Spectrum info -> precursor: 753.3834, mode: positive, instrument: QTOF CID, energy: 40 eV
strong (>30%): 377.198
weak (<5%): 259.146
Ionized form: [2M+H]+. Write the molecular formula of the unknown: C22H24N4O2. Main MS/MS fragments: 377.198 C22H25N4O2+. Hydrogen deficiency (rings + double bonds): 13. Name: 3-(1H-1,3-benzodiazol-1-yl)-N-ethyl-N-(2-oxo-1-phenylpyrrolidin-3-yl)propanamide. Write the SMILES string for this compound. CCN(C(=O)CCn1cnc2ccccc21)C1CCN(c2ccccc2)C1=O.
